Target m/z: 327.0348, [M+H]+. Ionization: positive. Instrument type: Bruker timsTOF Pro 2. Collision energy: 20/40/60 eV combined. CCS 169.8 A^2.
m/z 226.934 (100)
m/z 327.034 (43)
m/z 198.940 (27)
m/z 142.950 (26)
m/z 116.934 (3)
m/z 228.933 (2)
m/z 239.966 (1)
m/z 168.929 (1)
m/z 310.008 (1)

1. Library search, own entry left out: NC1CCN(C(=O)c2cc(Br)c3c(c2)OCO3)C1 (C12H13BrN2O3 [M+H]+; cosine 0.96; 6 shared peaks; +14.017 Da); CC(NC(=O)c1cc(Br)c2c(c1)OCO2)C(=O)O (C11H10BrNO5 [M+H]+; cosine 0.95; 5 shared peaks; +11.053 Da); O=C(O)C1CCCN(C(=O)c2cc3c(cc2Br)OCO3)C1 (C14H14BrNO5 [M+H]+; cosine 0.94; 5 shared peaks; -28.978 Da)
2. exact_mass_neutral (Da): 326.0266
3. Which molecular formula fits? C13H15BrN2O3
4. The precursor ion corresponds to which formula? C13H16BrN2O3+
5. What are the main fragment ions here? 226.934 C8H4BrO3+, 198.940 C7H4BrO2+, 142.950 C5H4Br+
6. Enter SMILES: C1Oc2cc(C(=O)N3CCC(CN)C3)cc(Br)c2O1
